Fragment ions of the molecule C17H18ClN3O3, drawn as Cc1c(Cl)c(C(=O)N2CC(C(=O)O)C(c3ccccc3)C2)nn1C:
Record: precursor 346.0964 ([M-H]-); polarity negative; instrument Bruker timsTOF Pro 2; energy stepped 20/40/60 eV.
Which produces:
Dominant [>30%] | 117.0705 / 346.0960
Intermediate [5-30%] | 172.0286 / 302.1059
Minor [<5%] | 129.0226
CCS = 205.7
